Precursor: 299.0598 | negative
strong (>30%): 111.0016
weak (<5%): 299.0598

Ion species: [M-H]-
Candidate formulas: C8H15Cl2FN6O (+0.8 ppm), C7H15ClFN6O2P (+1.4 ppm), C14H12N4O2S (-3.4 ppm); 25 CHNOPSFCl formulas within 5 ppm
Which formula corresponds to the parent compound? C14H12N4O2S
Identify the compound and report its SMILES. O=c1[nH]c2ccccc2c(=O)n1CCSc1ncccn1
Instrument: Orbitrap ID-X
Which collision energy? NCE 15
